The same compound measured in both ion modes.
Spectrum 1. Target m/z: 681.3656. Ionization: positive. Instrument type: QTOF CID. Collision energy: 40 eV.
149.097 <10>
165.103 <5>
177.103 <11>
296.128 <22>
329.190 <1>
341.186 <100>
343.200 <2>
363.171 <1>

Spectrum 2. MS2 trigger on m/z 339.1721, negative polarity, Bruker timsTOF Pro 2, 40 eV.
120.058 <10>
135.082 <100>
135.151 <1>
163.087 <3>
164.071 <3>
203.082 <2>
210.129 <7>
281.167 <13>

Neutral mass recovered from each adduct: 340.1792 from 681.3656 as [2M+H]+; 340.1794 from 339.1721 as [M-H]-.
1. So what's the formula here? C20H24N2O3
2. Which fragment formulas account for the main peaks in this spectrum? from the [M-H]- precursor, 281.167 C18H21N2O-, 210.129 C15H16N-, 135.082 C9H11O-, 120.058 C8H8O-
3. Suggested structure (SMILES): CCNC(=O)c1cccc(NC(=O)COc2cc(C)ccc2CC)c1
